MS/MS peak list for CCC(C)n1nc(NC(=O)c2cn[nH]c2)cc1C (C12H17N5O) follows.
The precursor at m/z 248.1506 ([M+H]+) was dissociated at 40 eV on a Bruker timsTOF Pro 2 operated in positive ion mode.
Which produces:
69.0453 = 3, 81.0452 = 4, 94.0405 = 7, 95.0245 = 46, 98.0717 = 80, 124.0509 = 19, 174.0778 = 100, 192.0886 = 2
